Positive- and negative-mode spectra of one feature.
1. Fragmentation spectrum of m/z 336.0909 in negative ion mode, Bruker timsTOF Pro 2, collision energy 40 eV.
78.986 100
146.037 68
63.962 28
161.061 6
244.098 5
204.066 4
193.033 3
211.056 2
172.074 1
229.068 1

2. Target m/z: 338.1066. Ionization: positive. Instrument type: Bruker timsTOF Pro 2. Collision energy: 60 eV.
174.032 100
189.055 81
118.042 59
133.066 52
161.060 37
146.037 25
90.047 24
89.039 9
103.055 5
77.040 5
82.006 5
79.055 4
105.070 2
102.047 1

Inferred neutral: 337.0982 from 336.0909 as [M-H]-, 337.0993 from 338.1066 as [M+H]+
1. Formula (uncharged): C16H19NO5S
2. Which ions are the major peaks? from the [M-H]- precursor, 244.098 C14H14NO3-, 161.061 C10H9O2-, 146.037 C9H6O2-, 78.986 CH3O2S-, 63.962 O2S-
3. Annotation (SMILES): COc1ccc2oc(C)c(C(=O)NC3(C)CCS(=O)(=O)C3)c2c1
